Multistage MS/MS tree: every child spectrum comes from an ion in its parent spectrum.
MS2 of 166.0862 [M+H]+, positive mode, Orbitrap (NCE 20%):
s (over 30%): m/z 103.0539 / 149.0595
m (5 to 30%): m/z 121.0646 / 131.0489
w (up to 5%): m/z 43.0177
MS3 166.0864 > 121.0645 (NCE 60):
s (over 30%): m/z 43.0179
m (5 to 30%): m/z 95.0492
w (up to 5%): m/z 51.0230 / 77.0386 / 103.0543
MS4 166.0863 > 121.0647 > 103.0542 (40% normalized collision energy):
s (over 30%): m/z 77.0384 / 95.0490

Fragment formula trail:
C9H12NO2+ -(CH3NO)-> C8H9O+ -(H2O)-> C8H7+
Q: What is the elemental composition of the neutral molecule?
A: C9H11NO2
Q: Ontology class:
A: Carboxylic acids and derivatives
Q: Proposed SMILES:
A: CC(N)(C(=O)O)c1ccccc1
